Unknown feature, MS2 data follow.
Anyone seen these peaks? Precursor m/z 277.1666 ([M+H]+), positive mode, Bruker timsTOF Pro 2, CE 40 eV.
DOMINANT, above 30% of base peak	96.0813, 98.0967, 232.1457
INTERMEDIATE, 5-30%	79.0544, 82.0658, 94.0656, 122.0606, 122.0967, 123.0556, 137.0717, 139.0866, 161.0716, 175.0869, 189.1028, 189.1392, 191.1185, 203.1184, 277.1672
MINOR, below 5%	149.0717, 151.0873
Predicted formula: C14H20N4O2. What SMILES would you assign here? CC(=O)N1CCC(CNc2ccnc(C(N)=O)c2)CC1.
